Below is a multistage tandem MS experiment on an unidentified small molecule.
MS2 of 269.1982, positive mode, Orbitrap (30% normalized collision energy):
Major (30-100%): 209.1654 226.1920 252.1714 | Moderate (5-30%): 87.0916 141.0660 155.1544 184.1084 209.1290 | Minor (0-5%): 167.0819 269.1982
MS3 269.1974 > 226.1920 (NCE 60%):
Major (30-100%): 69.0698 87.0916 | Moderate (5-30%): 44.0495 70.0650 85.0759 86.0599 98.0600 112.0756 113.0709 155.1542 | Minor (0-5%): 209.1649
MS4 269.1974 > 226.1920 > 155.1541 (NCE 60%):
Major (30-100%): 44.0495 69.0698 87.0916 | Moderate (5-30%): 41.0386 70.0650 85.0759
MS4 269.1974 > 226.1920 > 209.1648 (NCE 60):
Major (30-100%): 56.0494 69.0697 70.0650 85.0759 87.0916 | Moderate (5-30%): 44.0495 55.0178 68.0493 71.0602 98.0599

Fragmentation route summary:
C13H25N4O2+ -(CHNO)-> C12H24N3O+ -(C3H5NO)-> C9H19N2+
C13H25N4O2+ -(CHNO)-> C12H24N3O+ -(H3N)-> C12H21N2O+
- What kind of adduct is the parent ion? [M+H]+
- Composition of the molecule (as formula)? C13H24N4O2
- Propose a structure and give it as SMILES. NC(=O)NCCC(=O)N1CCN(C2CCCC2)CC1
